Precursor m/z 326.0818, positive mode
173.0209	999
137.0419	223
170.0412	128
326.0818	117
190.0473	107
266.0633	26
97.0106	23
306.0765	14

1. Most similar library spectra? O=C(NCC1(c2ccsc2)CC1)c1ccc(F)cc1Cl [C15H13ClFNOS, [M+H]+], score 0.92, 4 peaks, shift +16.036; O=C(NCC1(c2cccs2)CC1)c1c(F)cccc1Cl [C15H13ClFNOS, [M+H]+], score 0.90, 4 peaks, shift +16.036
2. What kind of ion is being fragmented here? [M+H]+
3. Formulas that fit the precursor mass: C16H14F3NOS (-0.9 ppm), C13H13ClFN5O2 (+1.1 ppm), C10H13F6NO4 (-1.1 ppm), C11H20NO6PS (-1.1 ppm), C13H12F5NO3 (+2.4 ppm); 34 CHNOPSFCl formulas within 5 ppm
4. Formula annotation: C16H14F3NOS
5. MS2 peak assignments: 173.0209 C8H4F3O+, 170.0412 C8H6F2NO+, 137.0419 C8H9S+
6. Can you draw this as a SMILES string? C1CC1(CNC(=O)c1ccccc1C(F)(F)F)c1cccs1
7. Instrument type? Orbitrap ID-X
8. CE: NCE 20
